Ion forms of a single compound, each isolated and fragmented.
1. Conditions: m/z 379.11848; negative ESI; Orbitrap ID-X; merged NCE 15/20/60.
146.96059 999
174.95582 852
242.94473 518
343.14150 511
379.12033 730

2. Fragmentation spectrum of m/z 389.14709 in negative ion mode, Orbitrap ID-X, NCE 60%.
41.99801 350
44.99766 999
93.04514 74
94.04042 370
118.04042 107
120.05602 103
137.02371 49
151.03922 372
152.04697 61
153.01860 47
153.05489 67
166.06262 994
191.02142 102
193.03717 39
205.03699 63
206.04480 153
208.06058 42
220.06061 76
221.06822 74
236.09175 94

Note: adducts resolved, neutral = 344.1491 from 379.11848 as [M+Cl]-; 344.1489 from 389.14709 as [M+HCOO]-.
Q: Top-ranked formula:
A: C17H20N4O4
Q: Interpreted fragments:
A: from the [M+HCOO]- precursor, 236.09175 C12H14NO4-, 220.06061 C11H10NO4-, 118.04042 C6H4N3-, 94.04042 C4H4N3-, 41.99801 CNO-
Q: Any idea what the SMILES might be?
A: COc1cc(C(=O)NC2CN(c3cnccn3)C2)cc(OC)c1OC
